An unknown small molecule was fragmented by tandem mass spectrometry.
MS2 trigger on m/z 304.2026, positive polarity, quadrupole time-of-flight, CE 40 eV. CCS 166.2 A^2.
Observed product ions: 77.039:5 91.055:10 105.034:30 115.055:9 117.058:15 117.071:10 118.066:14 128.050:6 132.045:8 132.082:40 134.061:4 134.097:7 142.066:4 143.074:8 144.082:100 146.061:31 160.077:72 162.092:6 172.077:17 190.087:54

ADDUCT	[M+H]+
NEUTRAL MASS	303.1947
PRECURSOR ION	C17H26N3O2+
DIAGNOSTIC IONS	105.034 = benzoyl
FORMULA	C17H25N3O2
GROUPS	amide; secondary amine; aniline nitrogen; benzene ring; piperidine; morpholine
SMILES	CNC1CCCN(C(=O)c2ccccc2N2CCOCC2)C1
